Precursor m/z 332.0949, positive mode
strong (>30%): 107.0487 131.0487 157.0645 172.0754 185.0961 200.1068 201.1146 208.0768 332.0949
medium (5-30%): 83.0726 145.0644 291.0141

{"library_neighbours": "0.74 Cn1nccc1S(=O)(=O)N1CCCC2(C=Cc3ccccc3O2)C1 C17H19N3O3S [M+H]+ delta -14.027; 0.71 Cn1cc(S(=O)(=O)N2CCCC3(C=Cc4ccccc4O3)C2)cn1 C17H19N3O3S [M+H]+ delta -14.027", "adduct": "[M+H]+", "candidate_formulas": "C17H17NO4S (-0.6 ppm), C12H20F3NO2S2 (-3.4 ppm), C10H14F5N5S (-4.2 ppm); 35 CHNOPSFCl formulas within 5 ppm", "formula": "C17H17NO4S", "fragments": "201.1146 C13H15NO+, 200.1068 C13H14NO+, 185.0961 C13H13O+, 172.0754 C11H10NO+, 157.0645 C11H9O+, 145.0644 C10H9O+, 131.0487 C9H7O+, 107.0487 C7H7O+", "groups": "sulfonamide, benzene ring, piperidine, furan", "smiles": "O=S(=O)(c1ccoc1)N1CCCC2(C=Cc3ccccc3O2)C1", "instrument": "Orbitrap ID-X", "collision_energy": "merged NCE 20/30/60"}
